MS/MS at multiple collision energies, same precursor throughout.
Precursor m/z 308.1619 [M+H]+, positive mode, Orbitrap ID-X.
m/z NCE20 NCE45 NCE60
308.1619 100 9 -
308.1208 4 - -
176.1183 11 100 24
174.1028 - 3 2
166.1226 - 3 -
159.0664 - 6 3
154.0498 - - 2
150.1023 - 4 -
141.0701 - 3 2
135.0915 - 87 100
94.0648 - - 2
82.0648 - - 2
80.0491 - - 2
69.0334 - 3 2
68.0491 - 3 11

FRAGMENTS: 176.1183 C10H14N3+, 68.0491 C4H6N+
FORMULA: C16H17N7
SMILES: CN(c1ccnc(C2CC2)n1)C1CN(c2nccnc2C#N)C1
